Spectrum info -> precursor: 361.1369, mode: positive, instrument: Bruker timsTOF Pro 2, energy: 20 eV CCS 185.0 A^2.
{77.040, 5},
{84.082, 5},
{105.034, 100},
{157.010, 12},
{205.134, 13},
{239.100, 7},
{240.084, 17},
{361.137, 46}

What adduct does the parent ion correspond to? [M+H]+
Write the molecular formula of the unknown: C19H18F2N2O3
Determine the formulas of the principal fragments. 240.084 C12H12F2NO2+, 239.100 C12H13F2N2O+, 205.134 C12H17N2O+, 157.010 C7H3F2O2+, 84.082 C5H10N+
Identify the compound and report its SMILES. O=C(NC1CCN(C(=O)c2cc(F)c(O)c(F)c2)CC1)c1ccccc1
